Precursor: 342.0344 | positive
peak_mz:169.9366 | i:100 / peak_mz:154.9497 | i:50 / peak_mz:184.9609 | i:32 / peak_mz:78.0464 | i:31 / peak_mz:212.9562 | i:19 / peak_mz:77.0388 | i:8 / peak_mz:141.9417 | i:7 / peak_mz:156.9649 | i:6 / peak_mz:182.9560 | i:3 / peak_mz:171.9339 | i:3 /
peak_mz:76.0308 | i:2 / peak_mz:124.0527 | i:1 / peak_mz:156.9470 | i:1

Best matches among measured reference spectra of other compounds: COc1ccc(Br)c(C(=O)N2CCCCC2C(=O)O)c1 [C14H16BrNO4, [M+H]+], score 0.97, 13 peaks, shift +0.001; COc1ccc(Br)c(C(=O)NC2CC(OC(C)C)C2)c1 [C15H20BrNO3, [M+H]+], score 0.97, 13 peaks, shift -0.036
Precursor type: [M+H]+
Molecular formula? C14H16BrNO4
RDBE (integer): 7
Key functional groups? carboxylic acid; amide; methoxy; benzene ring; aryl bromide
Tentative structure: COc1ccc(Br)c(C(=O)NC2(C(=O)O)CCCC2)c1
Which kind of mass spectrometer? Bruker timsTOF Pro 2
CE: 60 eV
CCS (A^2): 164.3
